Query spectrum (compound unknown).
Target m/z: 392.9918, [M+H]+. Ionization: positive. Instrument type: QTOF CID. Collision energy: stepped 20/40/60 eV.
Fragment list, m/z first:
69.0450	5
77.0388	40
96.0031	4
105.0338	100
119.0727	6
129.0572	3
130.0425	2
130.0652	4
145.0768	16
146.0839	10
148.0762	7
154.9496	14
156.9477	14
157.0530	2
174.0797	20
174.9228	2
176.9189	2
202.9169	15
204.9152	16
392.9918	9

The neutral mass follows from [M+H]+ as 392.9918 - 1.0073 = 391.9845 Da.
Allowing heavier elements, C16H13BrN2O3S fits at +3.8 ppm (RDBE 11).
Breaking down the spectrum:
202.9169 C6H4BrOS+, loss of C10H10N2O2
174.0797 C10H10N2O+, loss of C6H4BrO2S
154.9496 C6H4Br+, loss of C10H10N2O3S
146.0839 C9H10N2+, loss of C7H4BrO3S
145.0768 C9H9N2+, loss of C7H5BrO3S
77.0388 C6H5+, loss of C10H9BrN2O3S; phenyl
69.0450 C3H5N2+, loss of C13H9BrO3S
Interpreted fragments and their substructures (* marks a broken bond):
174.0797 *Nc1c(C)noc1-c1ccccc1
154.9496 *c1cccc(Br)c1
77.0388 *c1ccccc1
The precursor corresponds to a C16H13BrN2O3S species with structure Cc1noc(-c2ccccc2)c1NS(=O)(=O)c1cccc(Br)c1.
